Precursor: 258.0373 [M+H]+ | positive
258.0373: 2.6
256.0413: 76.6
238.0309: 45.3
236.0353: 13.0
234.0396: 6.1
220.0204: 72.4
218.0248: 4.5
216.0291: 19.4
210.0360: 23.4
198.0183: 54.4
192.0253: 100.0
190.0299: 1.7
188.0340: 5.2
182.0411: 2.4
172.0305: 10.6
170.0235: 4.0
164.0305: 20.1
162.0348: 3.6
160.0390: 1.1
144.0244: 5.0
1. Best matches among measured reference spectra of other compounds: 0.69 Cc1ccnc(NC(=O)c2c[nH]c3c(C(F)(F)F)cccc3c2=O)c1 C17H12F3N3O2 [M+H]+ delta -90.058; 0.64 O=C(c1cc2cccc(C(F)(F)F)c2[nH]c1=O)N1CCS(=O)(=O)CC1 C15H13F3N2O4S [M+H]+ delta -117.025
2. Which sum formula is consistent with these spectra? C11H6F3NO3
3. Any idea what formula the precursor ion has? C11H7F3NO3+
4. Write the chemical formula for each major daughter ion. 220.0204 C11H4F2NO2+, 198.0183 C11H4NO3+, 192.0253 C10H4F2NO+
5. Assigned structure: O=C(O)c1c[nH]c2c(C(F)(F)F)cccc2c1=O
6. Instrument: Orbitrap ID-X
7. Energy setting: NCE 60
